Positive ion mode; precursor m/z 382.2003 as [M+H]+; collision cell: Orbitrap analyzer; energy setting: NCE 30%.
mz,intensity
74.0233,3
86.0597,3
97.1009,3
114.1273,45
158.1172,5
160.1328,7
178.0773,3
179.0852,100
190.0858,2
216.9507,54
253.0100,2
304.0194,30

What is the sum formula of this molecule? C23H27NO4
Top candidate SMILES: C(CCCCCC)(NC(=O)OCC1c2ccccc2-c2ccccc21)C(=O)O
